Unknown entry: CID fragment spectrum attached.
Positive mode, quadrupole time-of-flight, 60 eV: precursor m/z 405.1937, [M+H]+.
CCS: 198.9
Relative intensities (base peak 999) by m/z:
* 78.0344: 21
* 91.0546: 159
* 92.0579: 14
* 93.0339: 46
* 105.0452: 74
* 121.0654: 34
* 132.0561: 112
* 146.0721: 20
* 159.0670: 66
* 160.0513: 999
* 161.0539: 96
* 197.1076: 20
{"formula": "C23H24N4O3", "smiles": "Cc1ccn2ncc(C(=O)NC3C4CCC(C4)C3C(=O)OCc3ccccc3)c2n1"}
